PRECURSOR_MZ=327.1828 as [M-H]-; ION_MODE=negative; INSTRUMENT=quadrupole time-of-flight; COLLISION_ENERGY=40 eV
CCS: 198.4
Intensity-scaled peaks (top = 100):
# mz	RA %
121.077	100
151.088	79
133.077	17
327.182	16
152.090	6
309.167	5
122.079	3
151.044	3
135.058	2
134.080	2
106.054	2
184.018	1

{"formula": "C18H24N4O2", "groups": "amide, pyridine, pyrazole", "name": "N-[1-(3-ethylpyridin-4-yl)ethyl]-3-(oxan-4-yl)-1H-pyrazole-4-carboxamide", "smiles": "CCc1cnccc1C(C)NC(=O)c1c[nH]nc1C1CCOCC1"}
